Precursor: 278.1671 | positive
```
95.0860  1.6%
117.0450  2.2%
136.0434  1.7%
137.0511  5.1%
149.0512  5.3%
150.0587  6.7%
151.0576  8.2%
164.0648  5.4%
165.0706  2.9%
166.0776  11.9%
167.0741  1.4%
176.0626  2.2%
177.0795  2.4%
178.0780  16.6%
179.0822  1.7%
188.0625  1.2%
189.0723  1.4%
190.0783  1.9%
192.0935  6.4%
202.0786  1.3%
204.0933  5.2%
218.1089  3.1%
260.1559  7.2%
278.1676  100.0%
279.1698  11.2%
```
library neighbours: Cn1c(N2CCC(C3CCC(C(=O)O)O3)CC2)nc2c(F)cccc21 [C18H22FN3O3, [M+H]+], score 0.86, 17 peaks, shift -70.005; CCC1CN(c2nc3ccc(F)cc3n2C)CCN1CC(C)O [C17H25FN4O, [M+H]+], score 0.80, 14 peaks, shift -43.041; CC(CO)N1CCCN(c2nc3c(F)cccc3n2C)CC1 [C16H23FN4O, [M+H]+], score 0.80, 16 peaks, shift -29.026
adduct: [M+H]+
formula: C15H20FN3O
fragments: 260.1559 C15H19FN3+; 178.0780 C9H9FN3+; 166.0776 C8H9FN3+
groups: alcohol, benzene ring, imidazole, aryl fluoride
smiles: Cn1c(N2CCCCC(CO)C2)nc2c(F)cccc21
instrument: Bruker timsTOF Pro 2
collision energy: stepped 20/40/60 eV
ccs: 160.1
